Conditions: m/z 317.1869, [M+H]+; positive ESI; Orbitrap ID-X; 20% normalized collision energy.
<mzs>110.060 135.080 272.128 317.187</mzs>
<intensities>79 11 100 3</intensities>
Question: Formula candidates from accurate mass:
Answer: C13H27F3N2OS (0.0 ppm), C11H24N8OS (+0.8 ppm), C18H24N2O3 (+2.9 ppm); 14 CHNOPSFCl formulas within 5 ppm
Question: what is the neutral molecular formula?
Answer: C18H24N2O3
Question: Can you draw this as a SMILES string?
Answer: CCOc1ccc(CC(=O)NCC(c2ccco2)N(C)C)cc1
